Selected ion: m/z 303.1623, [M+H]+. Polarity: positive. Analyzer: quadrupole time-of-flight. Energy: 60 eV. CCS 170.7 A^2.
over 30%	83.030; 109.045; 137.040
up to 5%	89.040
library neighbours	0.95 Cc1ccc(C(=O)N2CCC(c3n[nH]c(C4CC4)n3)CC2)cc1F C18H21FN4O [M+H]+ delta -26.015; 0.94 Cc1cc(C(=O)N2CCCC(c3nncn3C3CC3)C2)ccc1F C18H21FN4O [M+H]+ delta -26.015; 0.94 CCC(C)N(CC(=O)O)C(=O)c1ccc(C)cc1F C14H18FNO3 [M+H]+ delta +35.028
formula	C16H19FN4O
fragments	137.040 C8H6FO+; 109.045 C7H6F+
diagnostic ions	109.045 = fluorobenzyl
groups	amide; benzene ring; piperidine; aryl fluoride
smiles	Cc1cccc(C(=O)N2CCC(Cn3cncn3)CC2)c1F
